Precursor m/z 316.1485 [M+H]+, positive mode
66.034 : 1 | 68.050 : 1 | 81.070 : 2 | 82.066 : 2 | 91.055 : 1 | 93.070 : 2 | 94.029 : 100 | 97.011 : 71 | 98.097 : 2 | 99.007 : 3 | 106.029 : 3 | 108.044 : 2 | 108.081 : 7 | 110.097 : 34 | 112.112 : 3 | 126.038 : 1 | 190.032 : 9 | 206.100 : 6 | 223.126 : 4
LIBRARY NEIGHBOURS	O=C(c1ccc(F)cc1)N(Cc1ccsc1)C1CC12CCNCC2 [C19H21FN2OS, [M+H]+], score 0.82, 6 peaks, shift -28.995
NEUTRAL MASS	315.1405
FORMULA	C17H21N3OS
RDBE	9
SMILES	O=C(c1cc[nH]c1)N(Cc1ccsc1)C1CC12CCNCC2
INSTRUMENT	Bruker timsTOF Pro 2
COLLISION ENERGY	40 eV
CCS	175.5
